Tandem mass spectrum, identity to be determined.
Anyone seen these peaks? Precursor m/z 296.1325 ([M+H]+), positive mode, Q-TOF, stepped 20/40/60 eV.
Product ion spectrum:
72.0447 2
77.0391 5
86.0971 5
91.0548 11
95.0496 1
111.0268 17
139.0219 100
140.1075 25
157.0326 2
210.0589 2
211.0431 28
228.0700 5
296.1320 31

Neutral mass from [M+H]+: 296.1325 - 1.0073 = 295.1252 Da.
A 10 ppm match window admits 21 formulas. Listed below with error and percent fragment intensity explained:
C15H21NO3S +3.4 ppm, 100%
C9H22N5O2PS +6.9 ppm, 98%
C8H18FN7O2S +8.6 ppm, 84%
C10H19F2N5OS -8.9 ppm, 82%
Given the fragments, C15H21NO3S is the most plausible formula (+3.4 ppm; RDBE 6).
Subformula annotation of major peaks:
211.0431 C10H11O3S+, loss of C5H11N
140.1075 C8H14NO+, loss of C7H8O2S
139.0219 C7H7OS+, loss of C8H15NO2
111.0268 C6H7S+, loss of C9H15NO3
91.0548 C7H7+, loss of C8H15NO3S
Identified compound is N-cyclopentyl-3-(3-methylbenzenesulfonyl)propanamide; C15H21NO3S; Cc1cccc(S(=O)(=O)CCC(=O)NC2CCCC2)c1
